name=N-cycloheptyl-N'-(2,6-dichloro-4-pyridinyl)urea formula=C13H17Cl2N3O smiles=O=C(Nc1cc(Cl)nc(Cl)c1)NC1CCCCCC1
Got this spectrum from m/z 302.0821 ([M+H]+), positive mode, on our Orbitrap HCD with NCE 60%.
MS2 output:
strong (>30%): 162.9825 [C5H5Cl2N2+] 145.0163
medium (5-30%): 127.0056 [C5H4ClN2+]
weak (<5%): 91.0288 [C5H3N2+] 55.0540 [C4H7+] 99.9946
